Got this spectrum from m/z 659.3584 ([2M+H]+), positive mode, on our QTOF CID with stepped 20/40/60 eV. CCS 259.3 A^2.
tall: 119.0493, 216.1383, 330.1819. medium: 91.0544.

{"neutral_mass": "329.1739", "formula": "C18H23N3O3", "fragments": "330.1819 C18H24N3O3+, 216.1383 C14H18NO+, 119.0493 C8H7O+, 91.0544 C7H7+", "groups": "amide, methoxy, benzene ring", "name": "2-[5-(methoxymethyl)-1,2,4-oxadiazol-3-yl]-1-(3-methylbenzoyl)azepane", "smiles": "COCc1nc(C2CCCCCN2C(=O)c2cccc(C)c2)no1"}
